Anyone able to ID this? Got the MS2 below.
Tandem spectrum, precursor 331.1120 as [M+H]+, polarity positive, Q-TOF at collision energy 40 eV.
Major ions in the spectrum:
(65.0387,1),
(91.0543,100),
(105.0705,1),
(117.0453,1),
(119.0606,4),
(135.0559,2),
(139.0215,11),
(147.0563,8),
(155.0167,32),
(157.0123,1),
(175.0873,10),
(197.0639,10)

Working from [M+H]+: M = 331.1120 - 1.0073 = 330.1047 Da.
Accurate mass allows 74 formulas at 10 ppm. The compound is C17H18N2O3S (+2.8 ppm, 10 rings plus double bonds).
Product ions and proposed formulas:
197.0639 C10H13O2S+, loss of C7H6N2O
175.0873 C10H11N2O+, loss of C7H8O2S
155.0167 C7H7O2S+, loss of C10H12N2O
147.0563 C8H7N2O+, loss of C9H12O2S
139.0215 C7H7OS+, loss of C10H12N2O2
119.0606 C7H7N2+, loss of C10H12O3S
91.0543 C7H7+, loss of C10H12N2O3S
Each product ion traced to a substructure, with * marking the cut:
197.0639 *CCCS(=O)(=O)c1ccc(C)cc1
175.0873 *CCCn1ccc(C)c(C#N)c1=O
155.0167 *S(=O)(=O)c1ccc(C)cc1
147.0563 *Cn1ccc(C)c(C#N)c1=O
The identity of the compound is Cc1ccc(S(=O)(=O)CCCn2ccc(C)c(C#N)c2=O)cc1, formula C17H18N2O3S.
